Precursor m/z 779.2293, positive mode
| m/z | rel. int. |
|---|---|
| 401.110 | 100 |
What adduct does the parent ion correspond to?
[2M+Na]+
Neutral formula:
C19H17F3N2O3
Instrument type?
Bruker timsTOF Pro 2
Collision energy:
stepped 20/40/60 eV
Collision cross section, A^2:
255.9
